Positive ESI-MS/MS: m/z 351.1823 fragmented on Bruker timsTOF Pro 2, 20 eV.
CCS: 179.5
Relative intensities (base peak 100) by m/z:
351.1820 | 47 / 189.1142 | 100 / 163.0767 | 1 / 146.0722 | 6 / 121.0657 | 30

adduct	[M+H]+
formula	C20H22N4O2
groups	amide, methoxy, nitrile, benzene ring, pyridine, piperazine
smiles	COc1ccc(CCC(=O)N2CCN(c3cc(C#N)ccn3)CC2)cc1
